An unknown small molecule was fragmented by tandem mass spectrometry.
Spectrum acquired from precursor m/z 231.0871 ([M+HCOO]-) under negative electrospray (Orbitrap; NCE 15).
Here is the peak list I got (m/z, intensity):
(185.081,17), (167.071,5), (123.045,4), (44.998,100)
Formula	C9H14O4
Np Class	Polyketides; Linear polyketides
Smiles	CC(O)CC1=CC(C(C)O)OC1=O
Main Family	Trichocomaceae
